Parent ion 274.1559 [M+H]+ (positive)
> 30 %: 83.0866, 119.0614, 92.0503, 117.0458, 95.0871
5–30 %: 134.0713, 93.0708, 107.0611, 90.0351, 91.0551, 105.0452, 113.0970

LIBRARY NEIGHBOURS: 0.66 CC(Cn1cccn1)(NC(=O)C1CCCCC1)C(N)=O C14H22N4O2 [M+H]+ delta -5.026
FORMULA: C15H19N3O2
PRECURSOR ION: C15H20N3O2+
SMILES: Cc1cccnc1-c1noc(C2OCCC2C(C)C)n1
NAME: 3-methyl-2-{5-[(2S,3S)-3-(propan-2-yl)oxolan-2-yl]-1,2,4-oxadiazol-3-yl}pyridine
INSTRUMENT: Bruker timsTOF Pro 2
COLLISION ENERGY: 60 eV
CCS: 166.4
